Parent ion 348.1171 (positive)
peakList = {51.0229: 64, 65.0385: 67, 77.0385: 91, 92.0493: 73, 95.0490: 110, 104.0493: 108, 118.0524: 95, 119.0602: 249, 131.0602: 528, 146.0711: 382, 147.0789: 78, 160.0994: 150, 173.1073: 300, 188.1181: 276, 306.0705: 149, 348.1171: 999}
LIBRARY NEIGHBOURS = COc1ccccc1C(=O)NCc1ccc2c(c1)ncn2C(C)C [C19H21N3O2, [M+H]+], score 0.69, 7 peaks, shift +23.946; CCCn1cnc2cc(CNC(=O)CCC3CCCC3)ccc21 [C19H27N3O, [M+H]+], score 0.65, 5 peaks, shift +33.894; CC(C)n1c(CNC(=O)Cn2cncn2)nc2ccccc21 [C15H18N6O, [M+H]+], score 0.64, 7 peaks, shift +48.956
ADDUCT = [M+H]+
CANDIDATE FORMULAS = C17H18FN3O2S (-1.6 ppm), C12H18F5N3OS (+2.2 ppm), C13H27Cl2NO3S (+2.7 ppm), C19H19ClFNO2 (+2.8 ppm), C12H21F4N3S2 (-4.3 ppm); 41 CHNOPSFCl formulas within 5 ppm
FORMULA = C17H18FN3O2S
FRAGMENTS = 188.1181 C11H14N3+; 173.1073 C11H13N2+; 146.0711 C8H8N3+; 131.0602 C8H7N2+; 119.0602 C7H7N2+
NAME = 4-FLUORO-N-[(1-PROPYL-1H-1,3-BENZODIAZOL-5-YL)METHYL]BENZENE-1-SULFONAMIDE
SMILES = CCCn1cnc2cc(CNS(=O)(=O)c3ccc(F)cc3)ccc21
INSTRUMENT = Orbitrap ID-X, MSn scans merged into one pseudo-MS2
COLLISION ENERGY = NCE 20/40/45/60 merged
